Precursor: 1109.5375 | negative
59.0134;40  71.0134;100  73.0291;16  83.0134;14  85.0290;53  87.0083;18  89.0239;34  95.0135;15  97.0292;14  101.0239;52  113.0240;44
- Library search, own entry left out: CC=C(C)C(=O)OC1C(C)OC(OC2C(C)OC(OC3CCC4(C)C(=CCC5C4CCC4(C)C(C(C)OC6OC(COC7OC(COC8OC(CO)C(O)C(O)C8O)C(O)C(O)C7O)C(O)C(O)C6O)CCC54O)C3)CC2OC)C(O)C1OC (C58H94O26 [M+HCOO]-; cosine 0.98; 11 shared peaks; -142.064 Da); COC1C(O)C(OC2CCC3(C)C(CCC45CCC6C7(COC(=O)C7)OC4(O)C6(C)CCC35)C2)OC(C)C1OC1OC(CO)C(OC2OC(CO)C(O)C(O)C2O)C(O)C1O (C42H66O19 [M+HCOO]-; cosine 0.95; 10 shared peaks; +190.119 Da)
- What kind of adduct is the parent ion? [M+HCOO]-
- Which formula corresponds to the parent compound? C51H84O23
- Peak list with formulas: 113.0240 C5H5O3-; 101.0239 C4H5O3-; 89.0239 C3H5O3-; 87.0083 C3H3O3-; 85.0290 C4H5O2-; 73.0291 C3H5O2-; 71.0134 C3H3O2-; 59.0134 C2H3O2-
- Which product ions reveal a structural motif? 113.0240 = hexuronic-acid or hexose ring fragment; 59.0134 = acetate or sugar cross-ring ion
- Ring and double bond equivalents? 10
- Natural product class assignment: Terpenoids > Steroids
- Which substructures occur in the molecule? alcohol; glycoside; steroid-type tetracycle
- Candidate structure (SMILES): CC(CCC1(O)OC2CC3C4CC=C5CC(OC6OC(CO)C(OC7OC(CO)C(O)C(O)C7O)C(O)C6OC6OC(C)C(O)C(O)C6O)CCC5(C)C4CCC3(C)C2C1C)COC1OC(CO)C(O)C(O)C1O
- Identify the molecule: Protodeltonin
- Reported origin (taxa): Balanites aegyptiaca, Trigonella foenum-graecum, Dioscorea sinoparviflora, among others
- MS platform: Orbitrap ID-X
- Which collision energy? stepped or merged NCE 15/20/60
